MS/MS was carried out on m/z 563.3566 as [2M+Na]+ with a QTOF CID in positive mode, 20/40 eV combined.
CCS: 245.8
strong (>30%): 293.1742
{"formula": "C16H22N4", "precursor_ion": "C32H44N8Na+", "fragments": "293.1742 C16H22N4Na+"}
